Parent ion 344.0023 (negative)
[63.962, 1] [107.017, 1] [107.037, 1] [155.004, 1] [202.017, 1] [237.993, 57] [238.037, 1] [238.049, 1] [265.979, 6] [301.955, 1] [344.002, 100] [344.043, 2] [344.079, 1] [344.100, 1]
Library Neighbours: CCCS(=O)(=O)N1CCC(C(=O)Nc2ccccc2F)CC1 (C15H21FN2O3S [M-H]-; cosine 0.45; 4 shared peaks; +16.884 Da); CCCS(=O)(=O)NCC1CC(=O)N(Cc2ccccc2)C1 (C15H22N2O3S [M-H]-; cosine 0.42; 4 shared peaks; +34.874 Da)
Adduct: [M-H]-
Candidate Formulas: C14H5ClF5N3 (+1.0 ppm), C7H7F4N7OS2 (+1.8 ppm), C12H7N7O2S2 (-2.0 ppm), C13H13Cl2N3O2S (-2.8 ppm), C10H7N3O11 (+4.4 ppm); 59 CHNOPSFCl formulas within 5 ppm
Formula: C13H13Cl2N3O2S
Smiles: CC(C)S(=O)(=O)c1ccccc1Nc1nc(Cl)ncc1Cl
Instrument: Orbitrap ID-X
Collision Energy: NCE 20/45/60 merged
